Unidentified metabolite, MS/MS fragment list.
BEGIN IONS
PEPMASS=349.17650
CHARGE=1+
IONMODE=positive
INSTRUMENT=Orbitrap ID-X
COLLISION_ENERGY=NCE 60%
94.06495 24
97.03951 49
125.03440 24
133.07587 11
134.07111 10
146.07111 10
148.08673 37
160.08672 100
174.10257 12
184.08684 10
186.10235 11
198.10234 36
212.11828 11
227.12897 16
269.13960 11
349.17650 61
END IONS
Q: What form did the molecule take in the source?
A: [M+H]+
Q: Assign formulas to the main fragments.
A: 198.10234 C12H12N3+, 160.08672 C9H10N3+, 148.08673 C8H10N3+
Q: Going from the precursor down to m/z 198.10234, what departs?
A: C7H9N3O
Q: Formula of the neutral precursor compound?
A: C19H20N6O
Q: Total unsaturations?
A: 13
Q: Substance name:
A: 1-methyl-2-[5-(pyrazine-2-carbonyl)-octahydropyrrolo[3,4-c]pyrrol-2-yl]-1H-1,3-benzodiazole
Q: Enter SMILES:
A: Cn1c(N2CC3CN(C(=O)c4cnccn4)CC3C2)nc2ccccc21
